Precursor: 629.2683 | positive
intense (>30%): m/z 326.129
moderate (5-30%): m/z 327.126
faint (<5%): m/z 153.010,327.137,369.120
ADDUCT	[2M+Na]+
NEUTRAL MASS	303.1383
FORMULA	C16H18FN3O2
SMILES	Cn1nccc1C(=O)NCC1CCOC1c1ccc(F)cc1
INSTRUMENT	Bruker timsTOF Pro 2
COLLISION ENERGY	20/40/60 eV combined
